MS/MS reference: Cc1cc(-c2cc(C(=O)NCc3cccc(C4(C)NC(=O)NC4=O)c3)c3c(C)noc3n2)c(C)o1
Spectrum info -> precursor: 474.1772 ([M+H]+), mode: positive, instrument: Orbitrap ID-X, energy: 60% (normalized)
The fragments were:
strong (>30%): 132.081 [C9H10N+]
medium (5-30%): 203.081 [C11H11N2O2+] 160.076 [C10H10NO+] 117.057 [C8H7N+] 115.054 [C9H7+]
weak (<5%): 142.065 [C10H8N+] 117.069 [C9H9+] 91.054 [C7H7+]
